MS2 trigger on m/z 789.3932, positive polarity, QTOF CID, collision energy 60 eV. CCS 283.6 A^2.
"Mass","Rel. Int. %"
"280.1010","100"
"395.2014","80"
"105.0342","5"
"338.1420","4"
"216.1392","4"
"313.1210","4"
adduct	[2M+H]+
formula	C20H30N2O4S
precursor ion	C40H61N4O8S2+
fragments	338.1420 C17H24NO4S+; 313.1210 C14H21N2O4S+; 280.1010 C14H18NO3S+; 105.0342 C7H5O+
rdbe	7
smiles	CC1CN(C(=O)c2ccc(S(=O)(=O)N(C)C3CCCCC3)cc2)CCCO1
